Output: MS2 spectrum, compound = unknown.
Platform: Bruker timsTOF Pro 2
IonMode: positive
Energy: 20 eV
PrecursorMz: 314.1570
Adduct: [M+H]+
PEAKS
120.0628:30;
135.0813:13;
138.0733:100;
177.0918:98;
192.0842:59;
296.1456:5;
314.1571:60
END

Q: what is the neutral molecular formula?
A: C16H21F2NO3
Q: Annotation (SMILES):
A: C(=O)(CCOc1cccc(C)c1C)N1CC(F)(F)CC1CO
